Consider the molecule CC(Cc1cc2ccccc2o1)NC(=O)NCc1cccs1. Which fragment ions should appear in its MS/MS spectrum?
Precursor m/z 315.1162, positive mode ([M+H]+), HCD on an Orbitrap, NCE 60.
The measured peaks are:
159.080 91 C11H11O+
145.003 20
131.085 390 C10H11+
131.049 46 C9H7O+
129.070 30 C10H9+
97.010 437 C5H5S+
91.054 136 C7H7+
44.049 999 C2H6N+
